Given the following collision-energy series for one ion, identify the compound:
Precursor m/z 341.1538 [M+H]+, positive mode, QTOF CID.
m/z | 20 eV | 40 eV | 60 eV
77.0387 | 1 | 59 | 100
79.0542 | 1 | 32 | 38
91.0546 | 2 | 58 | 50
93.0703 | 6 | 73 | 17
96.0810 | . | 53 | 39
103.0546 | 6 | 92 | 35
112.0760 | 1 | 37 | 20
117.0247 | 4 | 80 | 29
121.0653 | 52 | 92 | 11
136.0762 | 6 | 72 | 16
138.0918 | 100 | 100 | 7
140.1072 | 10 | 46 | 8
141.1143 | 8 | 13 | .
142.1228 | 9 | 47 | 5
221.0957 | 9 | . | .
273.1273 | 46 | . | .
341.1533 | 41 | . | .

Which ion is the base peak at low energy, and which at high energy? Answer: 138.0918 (C8H12NO+) and 77.0387 (C6H5+), respectively.
{"fragments": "273.1273 C12H21N2O3S+, 142.1228 C8H16NO+, 140.1072 C8H14NO+, 138.0918 C8H12NO+, 136.0762 C8H10NO+, 121.0653 C8H9O+, 117.0247 C4H7NOS+, 112.0760 C6H10NO+", "formula": "C16H24N2O4S", "smiles": "O=S(=O)(N1CCCC1c1ccco1)N1CCCOC2CCCC21"}
